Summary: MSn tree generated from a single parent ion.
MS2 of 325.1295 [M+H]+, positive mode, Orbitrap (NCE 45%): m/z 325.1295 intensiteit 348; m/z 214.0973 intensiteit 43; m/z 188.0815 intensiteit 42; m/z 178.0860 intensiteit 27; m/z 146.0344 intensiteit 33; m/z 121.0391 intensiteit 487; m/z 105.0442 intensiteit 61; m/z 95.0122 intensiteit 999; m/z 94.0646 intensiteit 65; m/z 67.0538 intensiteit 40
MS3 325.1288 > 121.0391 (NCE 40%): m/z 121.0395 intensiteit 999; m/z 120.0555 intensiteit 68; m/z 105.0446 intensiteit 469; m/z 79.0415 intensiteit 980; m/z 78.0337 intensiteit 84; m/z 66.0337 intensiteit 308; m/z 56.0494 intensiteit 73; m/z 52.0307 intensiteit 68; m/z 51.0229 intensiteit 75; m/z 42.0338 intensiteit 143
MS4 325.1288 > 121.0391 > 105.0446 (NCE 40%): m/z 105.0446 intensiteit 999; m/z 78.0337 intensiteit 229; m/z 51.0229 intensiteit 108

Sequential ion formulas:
C17H17N4O3+ -(C11H12N2O2)-> C6H5N2O+ -(O)-> C6H5N2+
{"formula": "C17H16N4O3", "smiles": "c1(C(=O)N2CCCC(c3nc(-c4ccncc4)no3)C2)ccco1"}
